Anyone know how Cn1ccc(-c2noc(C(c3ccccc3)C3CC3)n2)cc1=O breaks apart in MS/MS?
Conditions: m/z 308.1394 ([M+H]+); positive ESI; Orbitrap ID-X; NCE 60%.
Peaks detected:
80.049 2
91.054 18
108.032 2
109.052 4
116.062 4
121.039 3
129.070 3
131.085 5
135.055 100
151.050 83
